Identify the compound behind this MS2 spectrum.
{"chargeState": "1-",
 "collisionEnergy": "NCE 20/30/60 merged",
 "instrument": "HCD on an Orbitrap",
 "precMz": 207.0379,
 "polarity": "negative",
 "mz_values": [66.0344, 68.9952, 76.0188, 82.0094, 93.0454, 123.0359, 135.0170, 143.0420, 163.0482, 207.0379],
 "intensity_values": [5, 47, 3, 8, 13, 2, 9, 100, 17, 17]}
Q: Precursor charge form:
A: [M-H]-
Q: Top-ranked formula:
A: C7H7F3N2O2
Q: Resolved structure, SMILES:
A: CC(C(=O)O)n1ccc(C(F)(F)F)n1
